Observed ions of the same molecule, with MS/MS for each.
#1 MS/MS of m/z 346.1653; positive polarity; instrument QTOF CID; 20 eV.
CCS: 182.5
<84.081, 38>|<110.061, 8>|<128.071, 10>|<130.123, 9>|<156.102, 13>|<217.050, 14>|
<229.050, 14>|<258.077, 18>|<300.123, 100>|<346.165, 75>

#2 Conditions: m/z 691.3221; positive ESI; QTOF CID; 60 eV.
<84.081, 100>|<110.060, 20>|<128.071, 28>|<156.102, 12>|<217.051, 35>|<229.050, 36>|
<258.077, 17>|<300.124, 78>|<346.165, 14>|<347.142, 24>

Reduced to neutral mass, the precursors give 345.1580 from 346.1653 as [M+H]+, 345.1574 from 691.3221 as [2M+H]+.
Q: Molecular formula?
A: C19H23NO5
Q: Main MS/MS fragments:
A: from the [M+H]+ precursor, 300.123 C17H18NO4+; 258.077 C14H12NO4+; 229.050 C13H9O4+; 217.050 C12H9O4+; 84.081 C5H10N+
Q: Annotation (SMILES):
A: CCOC1CCCN(C(=O)Cc2cc(=O)oc3cc(OC)ccc23)C1
